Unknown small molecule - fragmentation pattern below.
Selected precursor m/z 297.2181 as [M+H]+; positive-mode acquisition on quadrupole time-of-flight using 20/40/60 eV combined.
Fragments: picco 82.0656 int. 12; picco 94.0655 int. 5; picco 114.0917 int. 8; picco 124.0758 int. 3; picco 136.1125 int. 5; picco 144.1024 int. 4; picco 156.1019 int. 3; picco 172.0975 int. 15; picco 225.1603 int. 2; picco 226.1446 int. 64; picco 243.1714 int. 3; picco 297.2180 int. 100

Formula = C16H28N2O3
Smiles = COC1CC(CN2CCCC2)N(C(=O)COCC2CC2)C1
